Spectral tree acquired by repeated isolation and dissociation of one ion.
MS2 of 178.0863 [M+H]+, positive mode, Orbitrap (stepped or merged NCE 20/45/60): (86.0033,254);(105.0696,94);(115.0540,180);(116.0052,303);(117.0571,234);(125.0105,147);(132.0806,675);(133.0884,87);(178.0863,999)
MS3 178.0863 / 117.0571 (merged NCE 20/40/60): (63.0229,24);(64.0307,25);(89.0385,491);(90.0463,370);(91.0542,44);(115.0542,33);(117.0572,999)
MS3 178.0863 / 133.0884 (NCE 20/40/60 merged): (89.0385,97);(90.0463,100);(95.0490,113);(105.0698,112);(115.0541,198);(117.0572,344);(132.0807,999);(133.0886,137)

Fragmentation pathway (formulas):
C10H12NO2+, minus C2H5O2 gives C8H7N+
C10H12NO2+, minus CHO2 gives C9H11N+
- Candidate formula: C10H11NO2
- Identify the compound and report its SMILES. N1CCc2ccc(CC(=O)O)cc21
- Which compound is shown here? 2-(2,3-dihydro-1H-indol-6-yl)acetic acid
